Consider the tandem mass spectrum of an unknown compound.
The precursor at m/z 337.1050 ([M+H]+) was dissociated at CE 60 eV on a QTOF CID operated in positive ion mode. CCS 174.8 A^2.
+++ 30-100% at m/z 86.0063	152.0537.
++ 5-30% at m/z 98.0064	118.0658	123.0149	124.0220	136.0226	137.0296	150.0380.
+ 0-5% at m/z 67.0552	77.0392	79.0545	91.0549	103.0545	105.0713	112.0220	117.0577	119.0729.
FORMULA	C16H20N2O2S2
SMILES	CCc1cccc(S(=O)(=O)NC2(c3nccs3)CCCC2)c1
NAME	3-ethyl-N-[1-(1,3-thiazol-2-yl)cyclopentyl]benzene-1-sulfonamide
